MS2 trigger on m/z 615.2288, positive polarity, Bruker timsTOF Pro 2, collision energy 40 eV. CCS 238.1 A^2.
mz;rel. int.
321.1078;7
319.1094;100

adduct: [2M+Na]+
formula: C14H20N2O3S
